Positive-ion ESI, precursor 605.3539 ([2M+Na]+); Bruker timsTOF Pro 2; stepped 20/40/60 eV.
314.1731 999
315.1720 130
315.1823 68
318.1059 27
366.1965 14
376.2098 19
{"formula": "C17H25NO3"}
